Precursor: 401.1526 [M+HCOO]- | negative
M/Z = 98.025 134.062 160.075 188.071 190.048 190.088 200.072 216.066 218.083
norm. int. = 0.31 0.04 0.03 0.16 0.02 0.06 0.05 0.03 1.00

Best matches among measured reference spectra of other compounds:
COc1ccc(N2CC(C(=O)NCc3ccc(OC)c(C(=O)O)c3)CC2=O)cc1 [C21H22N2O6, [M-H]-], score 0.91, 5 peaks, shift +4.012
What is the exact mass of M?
356.1536
Formula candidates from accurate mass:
C20H21FN2O3 (+2.2 ppm), C15H21F5N2O2 (+5.8 ppm), C13H26F2N4OS2 (+7.8 ppm); 70 CHNOPSFCl formulas within 10 ppm
Formula:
C20H21FN2O3
Interpreted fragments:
218.083 C12H12NO3-; 216.066 C12H10NO3-; 188.071 C11H10NO2-; 160.075 C10H10NO-; 98.025 C4H4NO2-
Neutral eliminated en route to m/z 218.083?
C9H10FNO2
RDBE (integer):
11
In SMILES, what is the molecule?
Cc1ccc(N2CC(C(=O)NCc3cccc(CO)c3)CC2=O)c(F)c1
Instrument:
Bruker timsTOF Pro 2
Energy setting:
40 eV
CCS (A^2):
198.5
